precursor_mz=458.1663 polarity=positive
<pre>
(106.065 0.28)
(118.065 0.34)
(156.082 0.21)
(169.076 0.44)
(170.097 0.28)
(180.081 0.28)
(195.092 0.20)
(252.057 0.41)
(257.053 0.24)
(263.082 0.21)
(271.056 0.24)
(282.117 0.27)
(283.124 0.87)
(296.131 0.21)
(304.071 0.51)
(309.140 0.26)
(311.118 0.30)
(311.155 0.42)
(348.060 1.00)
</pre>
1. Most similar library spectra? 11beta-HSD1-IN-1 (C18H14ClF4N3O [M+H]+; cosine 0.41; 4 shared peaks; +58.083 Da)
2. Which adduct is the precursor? [M+H]+
3. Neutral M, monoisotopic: 457.1572
4. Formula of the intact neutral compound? C25H23N5O2S
5. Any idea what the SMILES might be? n1(CCCSC(=N)N)cc(C2=C(c3cn(C)c4ccccc34)C(=O)NC2=O)c2ccccc21
6. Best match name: bisindolylmaleimide IX
7. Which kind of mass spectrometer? Orbitrap ID-X
8. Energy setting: NCE 60%
